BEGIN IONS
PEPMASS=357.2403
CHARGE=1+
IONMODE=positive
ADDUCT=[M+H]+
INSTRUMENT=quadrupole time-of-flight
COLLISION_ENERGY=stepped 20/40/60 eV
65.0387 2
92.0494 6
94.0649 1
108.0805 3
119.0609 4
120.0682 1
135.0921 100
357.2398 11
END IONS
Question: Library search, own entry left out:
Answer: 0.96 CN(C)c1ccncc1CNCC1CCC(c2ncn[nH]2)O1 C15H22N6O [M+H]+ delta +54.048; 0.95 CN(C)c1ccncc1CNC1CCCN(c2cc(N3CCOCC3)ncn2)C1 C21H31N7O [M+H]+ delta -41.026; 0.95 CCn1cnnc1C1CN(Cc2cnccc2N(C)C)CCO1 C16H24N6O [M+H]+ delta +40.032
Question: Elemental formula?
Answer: C19H28N6O
Question: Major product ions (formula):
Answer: 135.0921 C8H11N2+, 119.0609 C7H7N2+, 92.0494 C6H6N+
Question: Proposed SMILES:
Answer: CCN1C(=O)CC(CNCc2cnccc2N(C)C)C1c1nccn1C
